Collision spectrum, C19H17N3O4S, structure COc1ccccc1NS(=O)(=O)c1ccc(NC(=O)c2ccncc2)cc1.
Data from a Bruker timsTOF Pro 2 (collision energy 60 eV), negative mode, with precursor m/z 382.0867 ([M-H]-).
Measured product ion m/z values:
above 30% of base peak	196.0644
5-30%	134.0248, 118.0298 [C7H4NO-], 117.0221 [C7H3NO-], 78.0351 [C5H4N-]
below 5%	212.0591, 195.0564 [C12H7N2O-], 168.0688, 90.0347 [C6H4N-]
Collision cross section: 186.6
